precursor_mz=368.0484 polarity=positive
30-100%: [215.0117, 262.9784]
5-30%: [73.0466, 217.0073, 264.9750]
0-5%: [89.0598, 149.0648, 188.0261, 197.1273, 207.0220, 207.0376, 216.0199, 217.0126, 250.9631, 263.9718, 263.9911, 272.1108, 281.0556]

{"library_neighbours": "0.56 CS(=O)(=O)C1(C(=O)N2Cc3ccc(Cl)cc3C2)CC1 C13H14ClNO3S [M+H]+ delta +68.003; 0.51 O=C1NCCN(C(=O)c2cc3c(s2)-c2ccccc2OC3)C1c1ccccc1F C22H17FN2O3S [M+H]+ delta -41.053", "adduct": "[M+Na]+", "formula": "C18H16ClNO2S", "fragments": "262.9784 C10H7ClNNaO2S+", "smiles": "Cc1ccc(CS(=O)Cc2coc(-c3ccccc3Cl)n2)cc1", "instrument": "Bruker timsTOF Pro 2", "collision_energy": "40 eV", "ccs": "177.7"}
